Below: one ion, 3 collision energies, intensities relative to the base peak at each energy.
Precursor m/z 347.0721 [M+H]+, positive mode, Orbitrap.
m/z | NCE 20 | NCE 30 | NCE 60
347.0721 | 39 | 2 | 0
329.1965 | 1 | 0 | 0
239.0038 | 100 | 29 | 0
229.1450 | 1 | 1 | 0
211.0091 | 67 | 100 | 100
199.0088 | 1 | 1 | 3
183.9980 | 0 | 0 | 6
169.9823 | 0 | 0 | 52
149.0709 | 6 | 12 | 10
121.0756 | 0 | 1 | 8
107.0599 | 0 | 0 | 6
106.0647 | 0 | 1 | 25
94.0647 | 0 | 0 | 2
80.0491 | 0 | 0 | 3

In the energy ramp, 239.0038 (C10H8ClN2OS+) starts as the base peak and 211.0091 (C9H8ClN2S+) ends as it.
Question: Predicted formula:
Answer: C16H15ClN4OS
Question: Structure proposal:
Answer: CN(CC(=O)NCc1ccncc1)c1nc2c(Cl)cccc2s1
